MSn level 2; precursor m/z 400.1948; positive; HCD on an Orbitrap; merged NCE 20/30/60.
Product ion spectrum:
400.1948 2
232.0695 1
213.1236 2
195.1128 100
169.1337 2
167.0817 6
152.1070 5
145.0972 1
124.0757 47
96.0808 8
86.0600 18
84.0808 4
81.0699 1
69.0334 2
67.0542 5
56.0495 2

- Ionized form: [M+H]+
- Exact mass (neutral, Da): 399.1882
- Interpreted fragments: 195.1128 C10H15N2O2+; 167.0817 C8H11N2O2+; 124.0757 C7H10NO+; 96.0808 C6H10N+; 86.0600 C4H8NO+
- Are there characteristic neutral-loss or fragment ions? 84.0808 = tetrahydropyridinium (piperidine type)
- Composition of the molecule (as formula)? C18H24F3N5O2
- Which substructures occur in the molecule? lactam, urea, piperidine, pyrazole, trifluoromethyl
- Any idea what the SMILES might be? O=C(Nc1cn(CC(F)(F)F)nc1C1CC1)N1CCC(N2CCCC2=O)CC1
